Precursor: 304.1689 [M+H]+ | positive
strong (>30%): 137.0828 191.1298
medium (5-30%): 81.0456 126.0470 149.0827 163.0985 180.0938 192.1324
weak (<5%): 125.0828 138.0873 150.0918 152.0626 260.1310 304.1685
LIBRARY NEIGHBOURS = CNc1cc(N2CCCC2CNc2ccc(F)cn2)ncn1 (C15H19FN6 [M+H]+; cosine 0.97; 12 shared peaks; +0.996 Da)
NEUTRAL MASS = 303.1608
FORMULA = C14H18FN7
PRECURSOR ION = C14H19FN7+
FRAGMENTS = 191.1298 C10H15N4+, 163.0985 C8H11N4+, 137.0828 C6H9N4+
GROUPS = pyrrolidine, pyrimidine, aryl fluoride
SMILES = CNc1cc(N2CCCC2CNc2cc(F)ncn2)ncn1
INSTRUMENT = Bruker timsTOF Pro 2
COLLISION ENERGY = 40 eV
CCS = 168.8
